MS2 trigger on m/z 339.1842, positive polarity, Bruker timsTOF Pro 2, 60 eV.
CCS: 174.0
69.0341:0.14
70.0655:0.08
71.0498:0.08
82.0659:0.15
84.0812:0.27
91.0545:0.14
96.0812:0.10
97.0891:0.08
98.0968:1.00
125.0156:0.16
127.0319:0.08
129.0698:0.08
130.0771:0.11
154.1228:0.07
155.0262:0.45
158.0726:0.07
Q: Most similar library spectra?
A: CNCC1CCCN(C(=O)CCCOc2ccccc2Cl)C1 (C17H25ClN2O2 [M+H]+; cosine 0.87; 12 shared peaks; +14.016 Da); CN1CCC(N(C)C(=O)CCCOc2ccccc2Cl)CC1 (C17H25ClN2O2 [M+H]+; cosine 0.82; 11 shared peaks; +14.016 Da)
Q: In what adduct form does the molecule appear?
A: [M+H]+
Q: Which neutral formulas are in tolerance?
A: C18H27ClN2O2 (+2.4 ppm), C21H23FN2O (-7.4 ppm), C15H31ClN2O2S (-7.6 ppm), C13H25ClF2N6 (-8.3 ppm), C19H30OS2 (+9.2 ppm); 39 CHNOPSFCl formulas within 10 ppm
Q: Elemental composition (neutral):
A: C18H27ClN2O2
Q: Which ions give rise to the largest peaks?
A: 155.0262 C8H8ClO+, 130.0771 C10H10+, 125.0156 C7H6Cl+, 98.0968 C6H12N+, 91.0545 C7H7+, 84.0812 C5H10N+, 82.0659 C5H8N+, 69.0341 C4H5O+
Q: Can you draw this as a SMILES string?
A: CNCC1CCCN(C(=O)CCCOc2ccc(Cl)c(C)c2)C1
